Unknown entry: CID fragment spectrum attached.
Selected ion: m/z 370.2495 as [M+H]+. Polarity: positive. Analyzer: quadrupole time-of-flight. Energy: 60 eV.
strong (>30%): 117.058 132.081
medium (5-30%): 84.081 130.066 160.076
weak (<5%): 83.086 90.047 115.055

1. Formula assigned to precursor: C22H32N3O2+
2. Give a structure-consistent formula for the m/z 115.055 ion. C9H7+
3. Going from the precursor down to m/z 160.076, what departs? C12H22N2O
4. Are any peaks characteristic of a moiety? 84.081 = tetrahydropyridinium (piperidine type)
5. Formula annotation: C22H31N3O2
6. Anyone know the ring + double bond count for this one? 9
7. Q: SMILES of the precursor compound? O=C(NC1CCN(C(=O)C2CCCc3cccnc32)CC1)C1CCCCC1
8. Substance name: N-[1-(5,6,7,8-tetrahydroquinoline-8-carbonyl)piperidin-4-yl]cyclohexanecarboxamide
